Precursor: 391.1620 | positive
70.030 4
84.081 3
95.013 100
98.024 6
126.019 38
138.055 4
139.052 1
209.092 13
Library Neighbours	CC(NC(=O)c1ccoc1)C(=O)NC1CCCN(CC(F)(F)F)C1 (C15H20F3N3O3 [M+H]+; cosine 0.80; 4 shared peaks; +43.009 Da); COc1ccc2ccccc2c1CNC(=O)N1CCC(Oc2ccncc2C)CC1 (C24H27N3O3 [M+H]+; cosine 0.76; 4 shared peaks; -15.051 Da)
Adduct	[M+H]+
Formula	C18H22N4O6
Fragments	209.092 C10H13N2O3+, 138.055 C7H8NO2+, 126.019 C5H4NO3+, 98.024 C4H4NO2+, 95.013 C5H3O2+
Groups	amide, methoxy, pyrrolidine, furan
Smiles	COc1cc(C(=O)N2CCCC2CNC(=O)C(C)NC(=O)c2ccco2)on1
Instrument	Bruker timsTOF Pro 2
Collision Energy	60 eV
Ccs	196.2
